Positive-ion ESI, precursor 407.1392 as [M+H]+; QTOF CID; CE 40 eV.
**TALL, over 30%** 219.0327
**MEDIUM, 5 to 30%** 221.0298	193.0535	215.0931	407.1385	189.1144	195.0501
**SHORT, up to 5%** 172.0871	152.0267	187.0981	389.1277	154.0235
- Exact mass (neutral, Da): 406.1309
- Which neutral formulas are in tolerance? C21H19ClN6O (+2.6 ppm), C12H25Cl2FN6O4 (+5.1 ppm), C11H22F4N8S2 (-6.3 ppm); 177 CHNOPSFCl formulas within 10 ppm
- What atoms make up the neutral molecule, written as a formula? C21H19ClN6O
- Structure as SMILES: Cc1nc(-c2ccc(C)c(NC(=O)c3cnn(-c4cccc(Cl)c4)c3C)c2)n[nH]1
